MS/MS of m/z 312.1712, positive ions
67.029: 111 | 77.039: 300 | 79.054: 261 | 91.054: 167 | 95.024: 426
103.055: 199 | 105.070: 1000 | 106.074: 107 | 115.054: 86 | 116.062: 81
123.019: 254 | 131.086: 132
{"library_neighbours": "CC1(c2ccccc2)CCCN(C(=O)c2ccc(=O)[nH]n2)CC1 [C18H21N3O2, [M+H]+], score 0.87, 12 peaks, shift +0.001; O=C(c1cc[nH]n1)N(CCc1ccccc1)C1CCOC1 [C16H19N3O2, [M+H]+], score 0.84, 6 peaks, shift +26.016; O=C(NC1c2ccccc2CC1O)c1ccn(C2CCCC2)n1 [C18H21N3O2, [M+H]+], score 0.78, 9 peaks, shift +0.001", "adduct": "[M+H]+", "candidate_formulas": "C11H21N9S (-0.4 ppm), C18H21N3O2 (+1.8 ppm), C11H26FN5S2 (+8.2 ppm), C11H26N3O5P (+9.4 ppm); 26 CHNOPSFCl formulas within 10 ppm", "formula": "C18H21N3O2", "precursor_ion": "C18H22N3O2+", "smiles": "Cc1ccc(CC2CCCN(C(=O)c3ccc(=O)[nH]n3)C2)cc1", "name": "6-{3-[(4-methylphenyl)methyl]piperidine-1-carbonyl}-2,3-dihydropyridazin-3-one", "instrument": "Bruker timsTOF Pro 2", "collision_energy": "60 eV", "ccs": "169.7"}
